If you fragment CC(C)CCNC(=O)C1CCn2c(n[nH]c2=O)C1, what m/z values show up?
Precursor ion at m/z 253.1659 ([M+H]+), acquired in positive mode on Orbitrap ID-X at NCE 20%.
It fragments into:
- 88.1116; 9%
- 124.0753; 2%
- 138.0659; 5%
- 166.0860; 2%
- 253.1659; 100%
